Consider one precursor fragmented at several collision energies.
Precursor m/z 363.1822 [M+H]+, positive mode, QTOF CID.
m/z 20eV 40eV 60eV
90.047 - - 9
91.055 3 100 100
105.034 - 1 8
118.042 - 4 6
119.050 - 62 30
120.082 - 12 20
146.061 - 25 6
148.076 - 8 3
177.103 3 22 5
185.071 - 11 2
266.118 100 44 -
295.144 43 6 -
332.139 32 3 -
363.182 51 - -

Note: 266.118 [C17H16NO2+] is the top peak at low CE, replaced by 91.055 [C7H7+] once the energy is high.
Question: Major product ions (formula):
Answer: 332.139 C20H18N3O2+; 295.144 C18H19N2O2+; 266.118 C17H16NO2+; 185.071 C11H9N2O+; 177.103 C10H13N2O+; 146.061 C9H8NO+; 120.082 C8H10N+; 119.050 C8H7O+
Question: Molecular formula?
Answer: C21H22N4O2
Question: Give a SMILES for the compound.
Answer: CNC(=O)c1ccc(CN(C)C(=O)c2ccc(Cn3cccn3)cc2)cc1
